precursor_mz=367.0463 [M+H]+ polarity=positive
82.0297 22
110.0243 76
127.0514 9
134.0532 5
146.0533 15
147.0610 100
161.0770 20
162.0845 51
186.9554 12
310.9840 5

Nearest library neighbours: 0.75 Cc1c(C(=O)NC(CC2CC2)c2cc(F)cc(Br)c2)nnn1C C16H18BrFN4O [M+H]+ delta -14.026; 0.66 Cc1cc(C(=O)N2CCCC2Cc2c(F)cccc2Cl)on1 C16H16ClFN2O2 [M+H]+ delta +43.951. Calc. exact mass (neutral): 366.0379. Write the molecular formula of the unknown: C16H16BrFN2O2. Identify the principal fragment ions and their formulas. 186.9554 C7H5BrF+; 162.0845 C11H11F+; 161.0770 C11H10F+; 127.0514 C5H7N2O2+; 110.0243 C5H4NO2+. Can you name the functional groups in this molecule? amide, benzene ring, aryl fluoride, aryl bromide. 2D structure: N(C(=O)c1cc(C)no1)C(CC1CC1)c1cc(F)cc(Br)c1. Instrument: Bruker timsTOF Pro 2. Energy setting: 40 eV.
